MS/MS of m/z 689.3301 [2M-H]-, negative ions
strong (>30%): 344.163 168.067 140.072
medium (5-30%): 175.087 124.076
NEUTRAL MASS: 345.1689
FORMULA: C18H23N3O4
FRAGMENTS: 344.163 C18H22N3O4-, 175.087 C10H11N2O-, 168.067 C8H10NO3-, 140.072 C7H10NO2-, 124.076 C7H10NO-
SMILES: CC1(C)C(=O)Nc2ccccc2N1C(=O)CN1CCCC(C(=O)O)C1
INSTRUMENT: Bruker timsTOF Pro 2
COLLISION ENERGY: 40 eV
CCS: 249.5
